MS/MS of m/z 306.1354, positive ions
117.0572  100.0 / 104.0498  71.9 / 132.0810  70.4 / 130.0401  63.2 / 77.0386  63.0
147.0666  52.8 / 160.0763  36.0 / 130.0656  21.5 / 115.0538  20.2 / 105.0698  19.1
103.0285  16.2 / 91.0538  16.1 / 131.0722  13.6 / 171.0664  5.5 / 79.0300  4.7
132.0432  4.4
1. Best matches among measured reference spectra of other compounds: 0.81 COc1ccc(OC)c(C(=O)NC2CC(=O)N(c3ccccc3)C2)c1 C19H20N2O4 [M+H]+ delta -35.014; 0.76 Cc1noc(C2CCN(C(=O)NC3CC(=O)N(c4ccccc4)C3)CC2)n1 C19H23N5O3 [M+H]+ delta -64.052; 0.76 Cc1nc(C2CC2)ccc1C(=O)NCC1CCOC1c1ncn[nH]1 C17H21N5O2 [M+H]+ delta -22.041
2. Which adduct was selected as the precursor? [M+H]+
3. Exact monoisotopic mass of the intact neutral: 305.1277
4. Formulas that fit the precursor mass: C9H17ClFN9 (+0.6 ppm), C17H15N5O (+1.5 ppm), C16H20ClN3O (-4.5 ppm), C9H19F4N5S (-5.3 ppm), C8H18F3N5O4 (-9.7 ppm); 30 CHNOPSFCl formulas within 10 ppm
5. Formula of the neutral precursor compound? C17H15N5O
6. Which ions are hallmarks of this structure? 77.0386 = phenyl
7. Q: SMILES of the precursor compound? c1cccc(N2CC(Nc3ccc4nccnc4n3)CC2=O)c1
8. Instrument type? Bruker timsTOF Pro 2
9. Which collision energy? 60 eV
10. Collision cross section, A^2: 166.7
